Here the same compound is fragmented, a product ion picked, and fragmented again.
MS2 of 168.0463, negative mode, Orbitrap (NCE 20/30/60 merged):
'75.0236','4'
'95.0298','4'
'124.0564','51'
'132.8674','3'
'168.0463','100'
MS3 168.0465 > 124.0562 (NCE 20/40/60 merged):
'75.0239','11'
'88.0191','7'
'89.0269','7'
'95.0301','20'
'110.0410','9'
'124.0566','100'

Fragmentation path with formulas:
C8H7FNO2- -(CO2)-> C7H7FN-
1. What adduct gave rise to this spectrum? [M-H]-
2. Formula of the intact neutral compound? C8H8FNO2
3. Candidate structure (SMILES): c1cc(F)cc(NCC(=O)O)c1
